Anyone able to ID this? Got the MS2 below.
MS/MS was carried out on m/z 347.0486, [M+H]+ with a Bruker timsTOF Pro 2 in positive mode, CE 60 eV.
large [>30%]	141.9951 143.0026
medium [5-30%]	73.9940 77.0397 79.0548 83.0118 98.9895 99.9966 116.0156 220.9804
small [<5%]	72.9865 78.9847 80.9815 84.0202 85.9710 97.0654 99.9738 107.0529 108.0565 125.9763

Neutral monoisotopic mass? 346.0406. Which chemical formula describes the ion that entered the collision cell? C11H15N4O5S2+. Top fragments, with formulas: 220.9804 C4H5N4O3S2+, 143.0026 C3H3N4OS+, 125.9763 C3N3OS+, 99.9966 C2H2N3S+, 83.0118 C4H3O2+, 79.0548 C6H7+, 77.0397 C6H5+. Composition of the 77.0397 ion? C6H5+. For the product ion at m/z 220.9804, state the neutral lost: C7H10O2. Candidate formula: C11H14N4O5S2. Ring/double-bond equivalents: 7. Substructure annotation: carboxylic acid, amide, aniline nitrogen, sulfonamide. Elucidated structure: CS(=O)(=O)Nc1nnc(NC(=O)C2(C(=O)O)CC=CCC2)s1.
